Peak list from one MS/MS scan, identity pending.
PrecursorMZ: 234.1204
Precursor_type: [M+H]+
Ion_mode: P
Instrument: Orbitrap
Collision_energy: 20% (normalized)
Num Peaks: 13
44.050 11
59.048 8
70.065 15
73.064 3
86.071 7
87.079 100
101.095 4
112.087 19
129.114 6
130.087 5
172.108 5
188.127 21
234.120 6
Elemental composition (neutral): C7H15N5O4. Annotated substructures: ester, methoxy, primary amine, nitro, guanidine. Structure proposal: COC(=O)C(N)CCCN=C(N)N[N+](=O)[O-]. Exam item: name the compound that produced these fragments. methyl (2S)-2-amino-5-[(N-nitrocarbamimidoyl)amino]pentanoate.
